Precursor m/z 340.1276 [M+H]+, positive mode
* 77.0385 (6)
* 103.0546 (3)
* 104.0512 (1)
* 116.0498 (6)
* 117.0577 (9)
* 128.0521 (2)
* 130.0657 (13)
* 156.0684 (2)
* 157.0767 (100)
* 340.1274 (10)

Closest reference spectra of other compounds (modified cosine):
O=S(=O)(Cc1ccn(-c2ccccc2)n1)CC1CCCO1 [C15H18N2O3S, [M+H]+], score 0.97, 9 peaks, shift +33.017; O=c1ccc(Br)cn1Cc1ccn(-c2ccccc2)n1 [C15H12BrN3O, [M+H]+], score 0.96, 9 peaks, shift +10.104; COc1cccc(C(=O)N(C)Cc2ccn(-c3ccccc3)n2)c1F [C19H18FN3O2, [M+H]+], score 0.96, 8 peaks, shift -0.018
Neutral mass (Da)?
339.1195
Which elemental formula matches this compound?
C16H16F3N3O2
Which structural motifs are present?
carboxylic acid, tertiary amine, benzene ring, pyrrolidine, pyrazole, trifluoromethyl
Q: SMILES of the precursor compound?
FC(F)(F)C1CN(Cc2ccn(-c3ccccc3)n2)CC1C(=O)O
What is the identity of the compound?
(3S,4S)-1-[(1-phenyl-1H-pyrazol-3-yl)methyl]-4-(trifluoromethyl)pyrrolidine-3-carboxylic acid
Instrument:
Bruker timsTOF Pro 2
Which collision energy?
stepped 20/40/60 eV
CCS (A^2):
174.2
